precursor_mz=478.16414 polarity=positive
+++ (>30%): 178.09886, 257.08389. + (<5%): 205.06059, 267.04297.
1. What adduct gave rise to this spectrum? [M+NH4]+
2. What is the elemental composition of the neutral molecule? C22H24N2O7S
3. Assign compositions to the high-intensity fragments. 257.08389 C12H17O4S+, 178.09886 C11H14O2+
4. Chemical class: Isoindoles and derivatives / Isoindolines
5. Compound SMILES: O=S(C)(=O)CC(c1ccc(OC)c(OCC)c1)N1C(=O)c2cccc(NC(C)=O)c2C1=O
6. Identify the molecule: Apremilast
7. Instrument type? Orbitrap ID-X
8. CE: 20% (normalized)
